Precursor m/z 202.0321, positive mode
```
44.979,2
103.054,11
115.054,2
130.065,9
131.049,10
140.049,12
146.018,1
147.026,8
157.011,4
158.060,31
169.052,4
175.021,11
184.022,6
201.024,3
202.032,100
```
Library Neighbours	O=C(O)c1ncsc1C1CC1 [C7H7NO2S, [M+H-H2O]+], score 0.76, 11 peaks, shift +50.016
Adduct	[M+H-H2O]+
Formula	C11H9NO2S
Fragments	201.024 C11H7NOS+; 184.022 C11H6NS+; 157.011 C10H5S+
Smiles	O=C(O)c1ncsc1Cc1ccccc1
Instrument	Orbitrap ID-X
Collision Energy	NCE 20/45/60 merged
